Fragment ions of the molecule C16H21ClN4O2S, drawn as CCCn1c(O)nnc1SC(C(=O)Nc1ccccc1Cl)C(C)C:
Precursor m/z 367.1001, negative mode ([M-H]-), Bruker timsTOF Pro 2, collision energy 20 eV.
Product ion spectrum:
158.0393 (1000) C5H8N3OS-
367.1009 (337) C16H20ClN4O2S-
157.0316 (247)
251.0713 (63)
Collision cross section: 184.0
